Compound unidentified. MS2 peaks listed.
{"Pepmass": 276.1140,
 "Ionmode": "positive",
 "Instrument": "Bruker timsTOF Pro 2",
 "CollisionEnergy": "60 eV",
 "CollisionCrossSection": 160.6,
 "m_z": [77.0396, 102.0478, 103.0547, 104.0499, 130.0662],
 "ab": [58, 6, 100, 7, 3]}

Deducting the [M+H]+ adduct from the precursor gives 276.1140 - 1.0073 = 275.1067 Da.
10 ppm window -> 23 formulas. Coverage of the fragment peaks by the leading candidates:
C14H14FN3O2 -1.0 ppm, 100%
C17H13N3O +3.1 ppm, 100%
C12H13F4N3 +7.9 ppm, 100%
C10H10FN9 +8.7 ppm, 100%
Same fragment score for C17H13N3O and C12H13F4N3; reported formula C17H13N3O (error +3.1 ppm, RDBE 13).
Formulas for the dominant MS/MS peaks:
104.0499 C7H6N+, loss of C10H8N2O
77.0396 C6H5+, loss of C11H9N3O; phenyl
Substructures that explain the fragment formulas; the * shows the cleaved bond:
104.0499 *c1ccccc1C#N
77.0396 *c1ccccc1
Hit: 2-{[(2-phenyl-1,3-oxazol-4-yl)methyl]amino}benzonitrile, C17H13N3O, N#Cc1ccccc1NCc1coc(-c2ccccc2)n1
